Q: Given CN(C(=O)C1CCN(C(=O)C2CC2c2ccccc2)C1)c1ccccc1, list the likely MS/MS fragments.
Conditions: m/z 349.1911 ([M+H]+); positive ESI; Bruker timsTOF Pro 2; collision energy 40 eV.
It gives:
Mz 205.1340 Int 24
Mz 176.1073 Int 26
Mz 155.0610 Int 8
Mz 145.0652 Int 73
Mz 127.0547 Int 100
Mz 120.0813 Int 11
Mz 117.0703 Int 61
Mz 115.0546 Int 15
Mz 108.0813 Int 17
Mz 98.0604 Int 53
Mz 91.0549 Int 6
Mz 70.0656 Int 6
